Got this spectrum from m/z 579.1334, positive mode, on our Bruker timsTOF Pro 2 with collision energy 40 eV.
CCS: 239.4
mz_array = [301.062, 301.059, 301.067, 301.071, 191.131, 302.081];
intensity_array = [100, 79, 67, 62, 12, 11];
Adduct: [2M+Na]+
Formula: C13H14N2O3S
